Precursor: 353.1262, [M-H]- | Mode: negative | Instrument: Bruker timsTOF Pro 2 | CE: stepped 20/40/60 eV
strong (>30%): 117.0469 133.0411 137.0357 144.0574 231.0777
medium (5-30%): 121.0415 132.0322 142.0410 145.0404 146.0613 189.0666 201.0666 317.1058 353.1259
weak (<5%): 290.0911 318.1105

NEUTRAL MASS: 354.1328
FRAGMENTS: 317.1058 C18H13N4O2-; 144.0574 C8H6N3-; 137.0357 C6H5N2O2-; 133.0411 C7H5N2O-; 117.0469 C7H5N2-
FORMULA: C18H18N4O4
RDBE: 12
GROUPS: amide, lactam, aniline nitrogen, nitro, benzene ring
SMILES: O=C1CCc2cc(C(=O)NCCNc3ccccc3[N+](=O)[O-])ccc2N1
